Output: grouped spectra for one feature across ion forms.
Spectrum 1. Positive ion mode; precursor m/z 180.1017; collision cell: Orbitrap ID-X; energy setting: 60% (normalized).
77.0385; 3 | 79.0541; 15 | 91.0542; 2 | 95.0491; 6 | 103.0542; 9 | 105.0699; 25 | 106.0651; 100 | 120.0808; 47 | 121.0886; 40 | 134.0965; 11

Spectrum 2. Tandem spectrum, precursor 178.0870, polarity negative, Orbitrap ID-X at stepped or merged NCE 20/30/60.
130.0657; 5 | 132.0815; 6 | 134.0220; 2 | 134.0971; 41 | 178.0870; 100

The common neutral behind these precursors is 179.0944 from 180.1017 as [M+H]+, 179.0943 from 178.0870 as [M-H]-.
Formula	C10H13NO2
Fragments	from the [M+H]+ precursor, 134.0965 C9H12N+, 121.0886 C8H11N+, 120.0808 C8H10N+, 106.0651 C7H8N+, 105.0699 C8H9+
Smiles	Cc1cccc(C)c1NCC(=O)O
